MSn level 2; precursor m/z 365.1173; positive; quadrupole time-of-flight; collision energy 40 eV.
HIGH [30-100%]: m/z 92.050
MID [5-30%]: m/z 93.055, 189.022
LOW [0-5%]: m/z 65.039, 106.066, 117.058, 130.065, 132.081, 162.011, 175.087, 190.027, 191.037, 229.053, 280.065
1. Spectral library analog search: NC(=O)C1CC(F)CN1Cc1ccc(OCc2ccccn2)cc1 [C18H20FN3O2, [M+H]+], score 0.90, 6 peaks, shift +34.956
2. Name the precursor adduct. [M+H]+
3. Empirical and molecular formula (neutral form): C20H17ClN4O
4. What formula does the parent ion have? C20H18ClN4O+
5. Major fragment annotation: 189.022 C10H6ClN2+; 92.050 C6H6N+
6. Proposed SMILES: O=C(c1ccnc(-c2ccc(Cl)cc2)n1)N(Cc1cccnc1)C1CC1
